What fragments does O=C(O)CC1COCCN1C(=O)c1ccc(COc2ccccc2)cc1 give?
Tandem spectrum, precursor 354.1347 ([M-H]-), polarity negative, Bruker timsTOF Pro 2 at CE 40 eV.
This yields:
	84.0099 ... 24
	93.0345 ... 1000
	116.0513 ... 20
	130.0658 ... 38
	133.0537 ... 475
	134.0372 ... 26
	146.0608 ... 230
	159.0692 ... 344
	160.0772 ... 245
	182.0739 ... 124
	183.0819 ... 103
	226.0855 ... 27
	252.1032 ... 58
CCS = 184.4
